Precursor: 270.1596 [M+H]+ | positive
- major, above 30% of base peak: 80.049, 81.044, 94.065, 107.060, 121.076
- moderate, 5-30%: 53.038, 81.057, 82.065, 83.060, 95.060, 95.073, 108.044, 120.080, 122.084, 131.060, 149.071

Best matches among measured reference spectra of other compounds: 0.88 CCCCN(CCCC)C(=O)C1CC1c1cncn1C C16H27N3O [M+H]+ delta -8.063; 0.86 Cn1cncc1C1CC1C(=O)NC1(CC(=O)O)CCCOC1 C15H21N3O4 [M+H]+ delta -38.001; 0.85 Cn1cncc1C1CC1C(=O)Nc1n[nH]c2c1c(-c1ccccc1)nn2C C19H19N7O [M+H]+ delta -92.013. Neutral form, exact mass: 269.1528. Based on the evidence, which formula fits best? C16H19N3O. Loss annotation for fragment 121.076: C9H11NO. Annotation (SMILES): Cc1ccc(NC(=O)C2CC2c2cncn2C)cc1C. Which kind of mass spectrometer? Orbitrap ID-X. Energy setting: NCE 60.
